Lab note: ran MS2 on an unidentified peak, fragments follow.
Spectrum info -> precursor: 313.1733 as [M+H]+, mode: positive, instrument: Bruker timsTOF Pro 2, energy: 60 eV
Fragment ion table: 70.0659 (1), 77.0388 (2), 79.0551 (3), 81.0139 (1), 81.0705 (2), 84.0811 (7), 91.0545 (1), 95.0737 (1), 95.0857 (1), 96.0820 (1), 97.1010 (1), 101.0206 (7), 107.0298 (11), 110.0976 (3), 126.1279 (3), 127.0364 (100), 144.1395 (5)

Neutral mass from [M+H]+: 313.1733 - 1.0073 = 312.1660 Da.
At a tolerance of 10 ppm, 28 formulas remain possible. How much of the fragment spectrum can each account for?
C16H22F2N2O2 +3.5 ppm, 94%
C16H25FN2OS -3.6 ppm, 24%
C19H21FN2O +7.2 ppm, 24%
C9H19F3N8O +8.4 ppm, 23%
C21H22F2 -9.4 ppm, 81%
C21H22F2 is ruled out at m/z 84.0811, a fragment that C16H22F2N2O2 explains as C5H10N+.
The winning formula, C16H22F2N2O2, shows a +3.5 ppm deviation and RDBE 6.
Given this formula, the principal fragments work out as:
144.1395 C8H18NO+, loss of C8H5F2NO
127.0364 C7H5F2+, loss of C9H18N2O2
126.1279 C8H16N+, loss of C8H7F2NO2
110.0976 C7H12N+, loss of C9H11F2NO2
84.0811 C5H10N+, loss of C11H13F2NO2; tetrahydropyridinium (piperidine type)
Best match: N-[(2,5-difluorophenyl)methyl]-4-(1-hydroxypropan-2-yl)piperidine-1-carboxamide (C16H22F2N2O2), SMILES CC(CO)C1CCN(C(=O)NCc2cc(F)ccc2F)CC1
